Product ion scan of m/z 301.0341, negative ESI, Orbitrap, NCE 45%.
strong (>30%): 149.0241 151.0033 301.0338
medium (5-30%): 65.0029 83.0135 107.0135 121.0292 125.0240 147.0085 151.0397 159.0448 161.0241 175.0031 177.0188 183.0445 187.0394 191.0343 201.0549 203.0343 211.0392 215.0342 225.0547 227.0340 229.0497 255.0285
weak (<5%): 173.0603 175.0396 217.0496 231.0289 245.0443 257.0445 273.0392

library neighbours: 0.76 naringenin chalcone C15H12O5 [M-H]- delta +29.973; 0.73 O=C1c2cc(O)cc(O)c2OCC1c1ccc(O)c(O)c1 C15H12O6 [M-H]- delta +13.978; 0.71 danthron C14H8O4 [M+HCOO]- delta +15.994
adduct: [M-H]-
formula: C15H10O7
np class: Shikimates and Phenylpropanoids / Flavonoids / Aurones
smiles: O=C1C(=Cc2cc(O)c(O)c(O)c2)Oc2cc(O)cc(O)c21
name: Bracteatin
main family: Rubiaceae
